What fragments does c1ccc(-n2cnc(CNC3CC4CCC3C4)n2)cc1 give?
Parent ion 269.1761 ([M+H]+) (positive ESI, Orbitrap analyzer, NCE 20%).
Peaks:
95.0852 -- 19 C7H11+, 158.0711 -- 4 C9H8N3+, 175.0977 -- 64 C9H11N4+, 269.1761 -- 100 C16H21N4+
